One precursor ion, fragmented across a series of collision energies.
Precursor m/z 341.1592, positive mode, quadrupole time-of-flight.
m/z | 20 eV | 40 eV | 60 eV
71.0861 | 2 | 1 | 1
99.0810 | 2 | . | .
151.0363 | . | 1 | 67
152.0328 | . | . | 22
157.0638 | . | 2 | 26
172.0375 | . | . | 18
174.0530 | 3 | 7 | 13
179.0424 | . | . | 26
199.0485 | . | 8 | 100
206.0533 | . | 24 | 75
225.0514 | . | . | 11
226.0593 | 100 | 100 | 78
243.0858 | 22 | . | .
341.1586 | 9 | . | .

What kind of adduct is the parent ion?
[M+H]+
Which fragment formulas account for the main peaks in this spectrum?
243.0858 C10H10F3N4+, 226.0593 C10H7F3N3+, 174.0530 C8H7F3N+, 172.0375 C8H5F3N+
Molecular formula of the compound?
C16H19F3N4O
Connectivity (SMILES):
CC(C)C(C)C(=O)NC(c1cccc(C(F)(F)F)c1)c1nnc[nH]1
Compound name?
2,3-dimethyl-N-[(4H-1,2,4-triazol-3-yl)[3-(trifluoromethyl)phenyl]methyl]butanamide
